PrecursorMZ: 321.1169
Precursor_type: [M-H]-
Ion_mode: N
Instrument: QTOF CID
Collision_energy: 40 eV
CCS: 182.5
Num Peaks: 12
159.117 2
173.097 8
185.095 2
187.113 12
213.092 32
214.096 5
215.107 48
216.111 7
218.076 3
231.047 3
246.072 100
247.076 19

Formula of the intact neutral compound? C17H22O4S. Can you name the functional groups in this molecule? alcohol; thioether; benzene ring. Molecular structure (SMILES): S(Cc1cc(=O)oc2cc(C)c(C(C)C)cc12)CC(O)CO.
